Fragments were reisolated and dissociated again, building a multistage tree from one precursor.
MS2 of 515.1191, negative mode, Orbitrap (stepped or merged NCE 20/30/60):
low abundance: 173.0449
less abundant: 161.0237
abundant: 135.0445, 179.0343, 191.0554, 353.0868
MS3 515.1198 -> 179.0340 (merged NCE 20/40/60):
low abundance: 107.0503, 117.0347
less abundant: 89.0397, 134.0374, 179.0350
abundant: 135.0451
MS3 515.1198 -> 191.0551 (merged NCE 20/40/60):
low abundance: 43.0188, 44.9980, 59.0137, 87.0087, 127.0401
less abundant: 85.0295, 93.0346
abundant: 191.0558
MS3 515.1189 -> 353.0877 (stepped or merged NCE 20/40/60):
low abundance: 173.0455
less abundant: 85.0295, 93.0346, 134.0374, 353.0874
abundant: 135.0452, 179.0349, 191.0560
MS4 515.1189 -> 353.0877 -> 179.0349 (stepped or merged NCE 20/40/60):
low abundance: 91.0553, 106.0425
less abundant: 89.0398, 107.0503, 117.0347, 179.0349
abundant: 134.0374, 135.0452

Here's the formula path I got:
C25H23O12- -(C16H16O8)-> C9H7O4-
C25H23O12- -(C18H12O6)-> C7H11O6-
C25H23O12- -(C9H6O3)-> C16H17O9- -(C7H10O5)-> C9H7O4-
1. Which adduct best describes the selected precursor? [M-H]-
2. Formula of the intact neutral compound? C25H24O12
3. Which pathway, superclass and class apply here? Shikimates and Phenylpropanoids > Phenylpropanoids (C6-C3)
4. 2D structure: O=C(C=Cc1ccc(O)c(O)c1)OC1CC(O)(C(=O)O)CC(OC(=O)C=Cc2ccc(O)c(O)c2)C1O
5. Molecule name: Dicaffeoylquinic acid
